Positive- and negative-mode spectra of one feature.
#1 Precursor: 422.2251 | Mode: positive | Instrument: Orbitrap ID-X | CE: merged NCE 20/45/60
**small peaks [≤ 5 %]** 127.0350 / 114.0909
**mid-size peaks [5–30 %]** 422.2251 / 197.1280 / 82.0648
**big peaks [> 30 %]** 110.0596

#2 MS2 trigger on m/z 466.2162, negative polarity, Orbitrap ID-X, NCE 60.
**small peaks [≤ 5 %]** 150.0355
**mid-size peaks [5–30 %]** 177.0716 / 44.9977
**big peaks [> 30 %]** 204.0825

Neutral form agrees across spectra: 421.2178 from 422.2251 as [M+H]+, 421.2180 from 466.2162 as [M+HCOO]-.
What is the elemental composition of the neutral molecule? C22H29F2N3O3. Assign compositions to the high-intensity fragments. from the [M+HCOO]- precursor, 204.0825 C12H11FNO-; 177.0716 C11H10FO-. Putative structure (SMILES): O=C1CC(NC(=O)C2(c3ccc(F)cc3F)CCCC2)CN1CCN1CCOCC1.
